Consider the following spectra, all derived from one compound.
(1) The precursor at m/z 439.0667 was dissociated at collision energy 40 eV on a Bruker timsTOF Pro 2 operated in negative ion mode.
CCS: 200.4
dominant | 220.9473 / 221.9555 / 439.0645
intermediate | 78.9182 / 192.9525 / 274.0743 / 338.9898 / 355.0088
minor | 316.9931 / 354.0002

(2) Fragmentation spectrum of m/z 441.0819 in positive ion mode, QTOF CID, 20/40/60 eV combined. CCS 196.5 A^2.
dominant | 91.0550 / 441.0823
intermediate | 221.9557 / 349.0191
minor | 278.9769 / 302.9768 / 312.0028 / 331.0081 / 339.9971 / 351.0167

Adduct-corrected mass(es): 440.0740 from 439.0667 as [M-H]-; 440.0746 from 441.0819 as [M+H]+.
Q: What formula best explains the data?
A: C22H21BrN2O3
Q: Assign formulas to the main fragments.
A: from the [M-H]- precursor, 355.0088 C17H12BrN2O2-; 338.9898 C17H10BrNO2-; 221.9555 C9H5BrNO-; 220.9473 C9H4BrNO-; 78.9182 Br-
Q: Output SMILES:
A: O=C(c1cc(=O)c2cc(Br)ccc2[nH]1)N(Cc1ccccc1)CC1CCCO1
Q: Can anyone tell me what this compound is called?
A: N-benzyl-6-bromo-4-oxo-N-[(oxolan-2-yl)methyl]-1,4-dihydroquinoline-2-carboxamide
